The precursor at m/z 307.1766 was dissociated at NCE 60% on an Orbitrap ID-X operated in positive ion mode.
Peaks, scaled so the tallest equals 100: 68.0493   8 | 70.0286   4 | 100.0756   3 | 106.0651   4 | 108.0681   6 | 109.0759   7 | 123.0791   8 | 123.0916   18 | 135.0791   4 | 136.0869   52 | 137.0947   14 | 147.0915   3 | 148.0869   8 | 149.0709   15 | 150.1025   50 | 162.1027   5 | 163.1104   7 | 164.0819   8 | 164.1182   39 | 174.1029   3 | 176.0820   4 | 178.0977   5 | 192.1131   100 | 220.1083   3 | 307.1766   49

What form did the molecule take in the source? [M+H]+. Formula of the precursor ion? C15H23N4O3+. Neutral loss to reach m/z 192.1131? C5H9NO2. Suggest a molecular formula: C15H22N4O3. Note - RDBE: 7. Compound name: 4-(6-ethylpyrimidin-4-yl)-2-(morpholine-4-carbonyl)morpholine. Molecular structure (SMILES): CCc1cc(N2CCOC(C(=O)N3CCOCC3)C2)ncn1.
